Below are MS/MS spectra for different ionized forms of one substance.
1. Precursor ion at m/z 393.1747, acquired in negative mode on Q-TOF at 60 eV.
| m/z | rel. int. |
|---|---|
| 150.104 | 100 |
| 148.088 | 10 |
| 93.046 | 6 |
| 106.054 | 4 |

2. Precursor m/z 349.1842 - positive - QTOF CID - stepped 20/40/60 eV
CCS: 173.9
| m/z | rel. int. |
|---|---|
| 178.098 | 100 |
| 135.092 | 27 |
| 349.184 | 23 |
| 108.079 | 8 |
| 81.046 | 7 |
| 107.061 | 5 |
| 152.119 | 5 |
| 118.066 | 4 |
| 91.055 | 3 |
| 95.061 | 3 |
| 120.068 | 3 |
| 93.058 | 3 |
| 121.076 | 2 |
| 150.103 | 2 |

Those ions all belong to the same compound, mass 348.1765 from 393.1747 as [M+HCOO]-; 348.1769 from 349.1842 as [M+H]+.
- So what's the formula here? C18H22F2N4O
- Annotate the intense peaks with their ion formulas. from the [M+HCOO]- precursor, 150.104 C8H12N3-; 148.088 C8H10N3-; 106.054 C6H6N2-; 93.046 C5H5N2-
- Enter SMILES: CC(CNC(=O)N1CCC(c2c[nH]cn2)CC1)c1ccc(F)cc1F
